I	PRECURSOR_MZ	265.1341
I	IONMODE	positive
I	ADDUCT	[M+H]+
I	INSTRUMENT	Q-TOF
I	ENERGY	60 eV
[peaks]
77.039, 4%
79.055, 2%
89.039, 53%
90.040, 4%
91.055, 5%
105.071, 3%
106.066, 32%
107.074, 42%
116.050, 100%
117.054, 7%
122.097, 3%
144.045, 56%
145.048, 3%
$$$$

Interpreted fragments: 144.045 C9H6NO+; 116.050 C8H6N+; 89.039 C7H5+. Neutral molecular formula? C17H16N2O. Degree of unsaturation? 11. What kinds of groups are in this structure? amide; benzene ring; indole. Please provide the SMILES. Cc1cccc(C)c1NC(=O)c1c[nH]c2ccccc12.
